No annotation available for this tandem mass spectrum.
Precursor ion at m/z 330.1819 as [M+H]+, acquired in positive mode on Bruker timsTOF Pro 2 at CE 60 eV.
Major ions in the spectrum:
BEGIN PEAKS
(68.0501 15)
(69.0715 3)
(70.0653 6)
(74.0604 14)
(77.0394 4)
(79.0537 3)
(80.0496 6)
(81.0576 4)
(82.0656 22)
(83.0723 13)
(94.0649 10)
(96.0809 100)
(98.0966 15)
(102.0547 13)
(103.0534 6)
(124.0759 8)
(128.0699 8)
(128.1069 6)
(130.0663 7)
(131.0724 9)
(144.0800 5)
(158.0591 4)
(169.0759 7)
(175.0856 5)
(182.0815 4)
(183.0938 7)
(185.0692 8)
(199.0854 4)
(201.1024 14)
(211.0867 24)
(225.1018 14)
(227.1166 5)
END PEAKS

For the [M+H]+ case the neutral comes to 330.1819 - 1.0073 = 329.1746 Da.
The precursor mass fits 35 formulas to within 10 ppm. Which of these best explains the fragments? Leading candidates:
C18H23N3O3 +2.1 ppm, 99%
C16H28NO4P -3.0 ppm, 95%
C11H20FN9O2 +6.8 ppm, 97%
Candidate C18H23N3O3 preferred (+2.1 ppm, RDBE 9); candidates such as C11H20FN9O2 achieve the same coverage only with more heteroatom kinds.
Fragment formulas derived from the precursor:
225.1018 C14H13N2O+, loss of C4H11NO2
211.0867 C13H11N2O+, loss of C5H13NO2
201.1024 C12H13N2O+, loss of C6H11NO2
98.0966 C6H12N+, loss of C12H12N2O3
96.0809 C6H10N+, loss of C12H14N2O3
83.0723 C5H9N+, loss of C13H15N2O3
82.0656 C5H8N+, loss of C13H16N2O3
74.0604 C3H8NO+, loss of C15H16N2O2
68.0501 C4H6N+, loss of C14H18N2O3
For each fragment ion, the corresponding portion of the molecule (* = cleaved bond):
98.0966 *CN1CCC(*)CC1
96.0809 *CN1CCC(*)CC1
83.0723 *C1CCN(*)CC1
82.0656 *C1CCN(*)CC1
Our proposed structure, C(C(=O)OC)N1CCC(Nc2cc(-c3ncco3)ccc2C)CC1, matches the formula C18H23N3O3.
